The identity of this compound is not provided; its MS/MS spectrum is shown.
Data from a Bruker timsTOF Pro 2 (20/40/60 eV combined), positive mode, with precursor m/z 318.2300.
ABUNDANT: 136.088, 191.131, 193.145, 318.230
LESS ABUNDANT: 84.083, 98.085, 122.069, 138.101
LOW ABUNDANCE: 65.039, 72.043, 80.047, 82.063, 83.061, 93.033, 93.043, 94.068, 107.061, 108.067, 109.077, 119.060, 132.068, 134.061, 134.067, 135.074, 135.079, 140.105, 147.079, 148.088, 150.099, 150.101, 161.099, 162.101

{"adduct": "[M+H]+", "neutral_mass": "317.2216", "precursor_ion": "C17H28N5O+", "fragments": "193.145 C10H17N4+, 138.101 C7H12N3+, 136.088 C7H10N3+, 132.068 C8H8N2+, 122.069 C6H8N3+, 98.085 C5H10N2+, 83.061 C4H7N2+, 65.039 C5H5+", "formula": "C17H27N5O", "rdbe": "7", "groups": "tertiary amine; aniline nitrogen; piperazine; morpholine; pyrimidine", "smiles": "O1CCN(Cc2cnc(N3CCN(C)CC3)nc2)C2(CCC2)C1", "name": "5-{[2-(4-methylpiperazin-1-yl)pyrimidin-5-yl]methyl}-8-oxa-5-azaspiro[3.5]nonane"}
